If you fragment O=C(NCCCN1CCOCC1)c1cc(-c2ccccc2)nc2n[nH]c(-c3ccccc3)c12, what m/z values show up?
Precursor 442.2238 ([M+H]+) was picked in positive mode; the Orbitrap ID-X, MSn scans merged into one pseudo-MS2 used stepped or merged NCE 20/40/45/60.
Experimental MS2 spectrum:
FAINT, up to 5%	227.0731 215.0857 297.1137 [C19H13N4+] 216.0809 242.0965 243.0918 240.0809
MODERATE, 5 to 30%	241.0887 270.1027 [C18H12N3+] 140.0494 192.0556 [C12H6N3+] 242.0840 165.0448
INTENSE, over 30%	298.0976 [C19H12N3O+] 355.1550 [C22H19N4O+] 442.2239 [C26H28N5O2+]
